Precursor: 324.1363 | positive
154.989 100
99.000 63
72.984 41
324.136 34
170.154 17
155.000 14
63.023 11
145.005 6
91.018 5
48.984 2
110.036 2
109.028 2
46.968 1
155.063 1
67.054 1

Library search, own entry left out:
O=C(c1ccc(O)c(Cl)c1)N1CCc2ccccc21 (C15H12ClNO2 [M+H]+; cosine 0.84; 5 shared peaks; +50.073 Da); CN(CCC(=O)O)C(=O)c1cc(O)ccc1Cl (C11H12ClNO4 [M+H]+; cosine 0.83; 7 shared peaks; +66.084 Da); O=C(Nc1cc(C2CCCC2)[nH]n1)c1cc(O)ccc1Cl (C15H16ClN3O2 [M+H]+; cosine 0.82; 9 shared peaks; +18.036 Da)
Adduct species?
[M+H]+
Formula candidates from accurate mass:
C17H22ClNO3 (+0.6 ppm), C16H22NO4P (+1.2 ppm), C7H20ClF2N7O3 (+1.9 ppm), C18H17F4N (-2.1 ppm), C15H18FN3O4 (+2.8 ppm); 22 CHNOPSFCl formulas within 5 ppm
Which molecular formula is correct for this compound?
C17H22ClNO3
Contained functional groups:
amide; phenol; benzene ring; piperidine; aryl chloride
Structure, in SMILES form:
C1COCCC1C1CCN(C(=O)c2ccc(O)c(Cl)c2)CC1
Instrument:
Orbitrap ID-X, MSn scans merged into one pseudo-MS2
Collision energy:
stepped or merged NCE 20/40/45/60
